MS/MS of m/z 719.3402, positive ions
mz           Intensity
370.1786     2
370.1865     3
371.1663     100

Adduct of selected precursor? [2M+Na]+
Uncharged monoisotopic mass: 348.1762
Proposed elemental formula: C18H22F2N4O
MS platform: Bruker timsTOF Pro 2
Which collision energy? 20/40/60 eV combined
CCS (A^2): 279.8
